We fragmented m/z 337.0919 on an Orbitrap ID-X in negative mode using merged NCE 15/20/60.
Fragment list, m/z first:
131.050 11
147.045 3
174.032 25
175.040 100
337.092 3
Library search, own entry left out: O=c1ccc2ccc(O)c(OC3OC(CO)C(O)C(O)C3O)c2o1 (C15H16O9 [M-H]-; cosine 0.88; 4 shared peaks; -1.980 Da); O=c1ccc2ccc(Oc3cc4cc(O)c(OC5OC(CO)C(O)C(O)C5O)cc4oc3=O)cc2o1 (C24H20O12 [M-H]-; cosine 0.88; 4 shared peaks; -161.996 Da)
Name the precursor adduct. [M-H]-
What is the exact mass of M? 338.1002
Which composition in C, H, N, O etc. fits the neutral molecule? C16H18O8
Parent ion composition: C16H17O8-
Is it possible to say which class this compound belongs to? Organooxygen compounds / Carbohydrates and carbohydrate conjugates
State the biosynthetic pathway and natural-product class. Polyketides / Naphthalenes
Annotated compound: alpha-Hydrojuglone 4-glucoside
Please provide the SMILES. OCC1OC(Oc2ccc(O)c3cccc(O)c23)C(O)C(O)C1O
Organism(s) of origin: Juglans regia, Juglans mandshurica
